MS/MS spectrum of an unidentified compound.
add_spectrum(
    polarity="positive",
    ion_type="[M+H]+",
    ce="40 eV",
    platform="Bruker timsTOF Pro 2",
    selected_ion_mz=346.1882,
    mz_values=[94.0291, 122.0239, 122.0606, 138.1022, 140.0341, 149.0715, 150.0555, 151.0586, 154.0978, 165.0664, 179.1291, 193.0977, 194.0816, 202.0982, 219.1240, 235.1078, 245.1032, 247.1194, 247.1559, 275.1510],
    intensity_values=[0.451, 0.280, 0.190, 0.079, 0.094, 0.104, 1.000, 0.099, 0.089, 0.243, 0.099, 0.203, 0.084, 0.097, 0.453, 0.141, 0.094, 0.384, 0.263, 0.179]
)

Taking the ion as [M+H]+, the neutral mass is 346.1882 - 1.0073 = 345.1809 Da.
Candidate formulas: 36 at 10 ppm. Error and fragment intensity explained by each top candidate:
C17H23N5O3 +2.4 ppm, 98%
C11H24N9O2P +5.4 ppm, 98%
C15H22F3N5O +9.5 ppm, 96%
Tied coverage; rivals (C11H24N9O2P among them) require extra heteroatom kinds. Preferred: C17H23N5O3, +2.4 ppm, RDBE 9.
Assign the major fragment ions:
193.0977 C10H13N2O2+, loss of C7H11N3O
165.0664 C8H9N2O2+, loss of C9H15N3O
150.0555 C8H8NO2+, loss of C9H16N4O
122.0239 C6H4NO2+, loss of C11H20N4O
94.0291 C5H4NO+, loss of C12H20N4O2
Substructure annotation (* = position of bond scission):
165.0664 *N(*)C(=O)c1ccnc(OCC)c1
150.0555 *C(=O)c1ccnc(OCC)c1
122.0239 *Oc1cc(C(*)=O)ccn1
94.0291 *Oc1cc(*)ccn1
The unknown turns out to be 4-(2-ethoxypyridine-4-carbonyl)-2-[3-(propan-2-yl)-1H-1,2,4-triazol-5-yl]morpholine; its formula is C17H23N5O3 and its SMILES is CCOc1cc(C(=O)N2CCOC(c3nc(C(C)C)n[nH]3)C2)ccn1.
